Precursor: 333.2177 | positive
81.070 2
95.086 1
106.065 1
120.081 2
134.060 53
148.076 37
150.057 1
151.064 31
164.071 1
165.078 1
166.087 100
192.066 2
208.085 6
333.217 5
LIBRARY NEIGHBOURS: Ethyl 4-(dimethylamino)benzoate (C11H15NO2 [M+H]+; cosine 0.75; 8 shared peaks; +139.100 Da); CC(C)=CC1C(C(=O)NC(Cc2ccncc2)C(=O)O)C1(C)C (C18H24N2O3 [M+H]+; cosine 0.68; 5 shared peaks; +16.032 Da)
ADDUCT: [M+H]+
FORMULA: C19H28N2O3
FRAGMENTS: 208.085 C10H12N2O3+; 166.087 C9H12NO2+; 151.064 C8H9NO2+; 148.076 C9H10NO+; 134.060 C8H8NO+
SMILES: CC1CCCC(NC(=O)COC(=O)c2ccc(N(C)C)cc2)C1C
INSTRUMENT: Bruker timsTOF Pro 2
COLLISION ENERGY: 40 eV
CCS: 200.5
